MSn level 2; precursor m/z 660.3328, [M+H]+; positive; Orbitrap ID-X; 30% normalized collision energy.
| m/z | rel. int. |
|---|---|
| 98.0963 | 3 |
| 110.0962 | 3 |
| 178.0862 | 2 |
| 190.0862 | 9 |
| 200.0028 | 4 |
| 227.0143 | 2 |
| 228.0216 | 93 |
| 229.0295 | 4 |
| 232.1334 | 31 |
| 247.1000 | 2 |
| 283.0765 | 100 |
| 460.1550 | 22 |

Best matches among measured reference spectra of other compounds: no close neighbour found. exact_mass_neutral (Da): 659.3257. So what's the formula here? C36H51Cl2N3O4. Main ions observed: 460.1550 C24H28Cl2N3O2+; 283.0765 C14H17Cl2N2+; 232.1334 C14H18NO2+; 229.0295 C10H11Cl2N2+; 200.0028 C9H8Cl2N+; 190.0862 C11H12NO2+; 98.0963 C6H12N+. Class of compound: Organoheterocyclic compounds > Diazinanes > Piperazines. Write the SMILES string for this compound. C1CN(CCCCOc2ccc3c(c2)N(COC(=O)CCCCCCCCCCC)C(=O)CC3)CCN1c1cccc(Cl)c1Cl. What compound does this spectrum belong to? Aripiprazole lauroxil.
